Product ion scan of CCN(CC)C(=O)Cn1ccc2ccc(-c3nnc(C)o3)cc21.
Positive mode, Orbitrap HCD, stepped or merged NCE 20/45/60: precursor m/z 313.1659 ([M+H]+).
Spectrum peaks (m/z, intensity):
72.080 25 C4H10N+
100.075 23 C5H10NO+
116.049 22 C8H6N+
128.049 58 C9H6N+
129.057 76 C9H7N+
134.060 70
143.060 115
156.044 25 C10H6NO+
171.055 151
212.082 999 C12H10N3O+
257.128 165
313.165 892 C17H21N4O2+
